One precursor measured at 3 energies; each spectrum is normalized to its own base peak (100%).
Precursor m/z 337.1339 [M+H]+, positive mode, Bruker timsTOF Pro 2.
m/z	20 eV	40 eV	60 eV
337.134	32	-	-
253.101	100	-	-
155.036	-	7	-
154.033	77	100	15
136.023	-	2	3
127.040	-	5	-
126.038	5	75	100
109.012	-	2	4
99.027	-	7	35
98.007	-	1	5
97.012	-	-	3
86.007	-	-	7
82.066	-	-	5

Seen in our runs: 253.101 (C12H17N2O2S+) tops the low-energy scan, 126.038 (C6H8NS+) tops the high-energy scan.
fragments: 253.101 C12H17N2O2S+; 154.033 C7H8NOS+; 126.038 C6H8NS+
formula: C15H20N4O3S
smiles: COC1CC(c2nc(C)no2)N(C(=O)c2ncsc2C(C)C)C1
